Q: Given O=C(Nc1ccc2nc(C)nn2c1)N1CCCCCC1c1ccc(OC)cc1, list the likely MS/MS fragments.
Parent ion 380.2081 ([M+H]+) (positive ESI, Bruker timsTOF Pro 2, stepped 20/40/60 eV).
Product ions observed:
strong (>30%): 175.0621 [C8H7N4O+] 380.2089 [C21H26N5O2+]
medium (5-30%): 206.1548 [C13H20NO+] 121.0656 [C8H9O+]
weak (<5%): 134.0359 119.0247 106.0408
CCS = 199.3
